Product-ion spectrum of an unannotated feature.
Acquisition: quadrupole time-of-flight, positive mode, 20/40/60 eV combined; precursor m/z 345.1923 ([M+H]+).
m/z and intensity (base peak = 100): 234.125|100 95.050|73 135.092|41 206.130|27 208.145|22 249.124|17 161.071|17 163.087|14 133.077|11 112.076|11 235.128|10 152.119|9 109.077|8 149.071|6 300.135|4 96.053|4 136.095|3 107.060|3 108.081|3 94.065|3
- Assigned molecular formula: C18H24N4O3
- Name: (2S,3S)-2-(1,5-dimethyl-1H-pyrazol-4-yl)-1-ethyl-N-[(3-methylfuran-2-yl)methyl]-5-oxopyrrolidine-3-carboxamide
- Deduced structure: CCN1C(=O)CC(C(=O)NCc2occc2C)C1c1cnn(C)c1C
